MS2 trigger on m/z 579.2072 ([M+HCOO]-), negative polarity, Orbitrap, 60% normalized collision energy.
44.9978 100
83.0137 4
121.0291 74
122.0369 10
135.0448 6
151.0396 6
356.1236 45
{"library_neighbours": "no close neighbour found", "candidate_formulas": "C21H27FN10O6 (-1.7 ppm), C27H34O11 (-2.1 ppm), C23H45Cl2O5PS (-2.3 ppm), C30H37Cl2FO3 (-2.6 ppm), C22H38Cl2F2N2O6 (+2.8 ppm); 218 CHNOPSFCl formulas within 5 ppm", "formula": "C27H34O11", "fragments": "356.1236 C20H20O6-, 135.0448 C8H7O2-, 122.0369 C7H6O2-, 121.0291 C7H5O2-, 44.9978 CHO2-", "np_class": "Shikimates and Phenylpropanoids / Lignans", "name": "Phillyrin", "smiles": "COc1ccc(C2OCC3C(c4ccc(OC5OC(CO)C(O)C(O)C5O)c(OC)c4)OCC23)cc1OC", "reported_from": "Forsythia suspensa, Phillyrea latifolia, Forsythia koreana, Bupleurum wenchuanense and others"}
